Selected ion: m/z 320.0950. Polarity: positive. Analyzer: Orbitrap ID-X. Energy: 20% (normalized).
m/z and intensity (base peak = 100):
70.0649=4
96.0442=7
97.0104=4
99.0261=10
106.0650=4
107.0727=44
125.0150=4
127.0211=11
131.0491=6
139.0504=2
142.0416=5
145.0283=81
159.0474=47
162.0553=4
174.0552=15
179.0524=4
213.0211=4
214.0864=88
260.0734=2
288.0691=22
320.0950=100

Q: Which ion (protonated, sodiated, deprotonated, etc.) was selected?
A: [M+H]+
Q: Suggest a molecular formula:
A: C16H17NO4S
Q: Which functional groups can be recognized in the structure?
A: ester, amide, methoxy, thioether, benzene ring, pyrrolidine, furan
Q: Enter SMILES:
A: COC(=O)CSC1CCN(C(=O)c2cc3ccccc3o2)C1
